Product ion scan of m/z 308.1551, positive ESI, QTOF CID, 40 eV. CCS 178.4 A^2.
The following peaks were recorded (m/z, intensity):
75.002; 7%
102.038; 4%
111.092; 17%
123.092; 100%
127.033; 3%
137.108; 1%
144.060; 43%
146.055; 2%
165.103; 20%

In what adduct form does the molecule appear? [M+H]+
Which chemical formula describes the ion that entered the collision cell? C14H22N5OS+
Deduce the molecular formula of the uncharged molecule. C14H21N5OS
Index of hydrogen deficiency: 7
Proposed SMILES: CC(C)c1nnc(NC(=O)CCc2c(C)nn(C)c2C)s1
